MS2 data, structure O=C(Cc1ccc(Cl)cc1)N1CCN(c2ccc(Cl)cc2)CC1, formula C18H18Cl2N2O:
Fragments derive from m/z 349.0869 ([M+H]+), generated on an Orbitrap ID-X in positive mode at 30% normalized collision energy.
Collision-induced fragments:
S > 30 %: m/z 197.0839 [C10H14ClN2+]
M 5–30 %: m/z 125.0151 [C7H6Cl+]	306.0448 [C16H14Cl2NO+]	349.0867 [C18H19Cl2N2O+]
W ≤ 5 %: m/z 154.0417 [C8H9ClN+]	195.0683 [C10H12ClN2+]	222.0682 [C12H13ClNO+]
